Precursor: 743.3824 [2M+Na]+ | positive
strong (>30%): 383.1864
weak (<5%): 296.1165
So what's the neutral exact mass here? 360.1962
Formula: C19H25FN4O2
Which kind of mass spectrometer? Bruker timsTOF Pro 2
CE: stepped 20/40/60 eV
CCS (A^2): 281.1
